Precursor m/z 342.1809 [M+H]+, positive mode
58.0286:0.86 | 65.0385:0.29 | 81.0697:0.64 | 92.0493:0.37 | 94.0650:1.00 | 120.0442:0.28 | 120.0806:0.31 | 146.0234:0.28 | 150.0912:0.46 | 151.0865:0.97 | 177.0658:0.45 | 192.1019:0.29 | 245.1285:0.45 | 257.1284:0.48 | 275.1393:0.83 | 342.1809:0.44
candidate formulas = C19H23N3O3 (-0.9 ppm), C11H27N5O5S (+1.0 ppm), C11H25ClFN7O2 (-1.8 ppm), C14H32ClN3S2 (+2.9 ppm); 20 CHNOPSFCl formulas within 5 ppm
formula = C19H23N3O3
smiles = CNC(=O)c1cccc(NC(=O)CC2(n3cccc3)CCOCC2)c1
instrument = Orbitrap ID-X, MSn scans merged into one pseudo-MS2
collision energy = NCE 15/20/30/40/60 merged
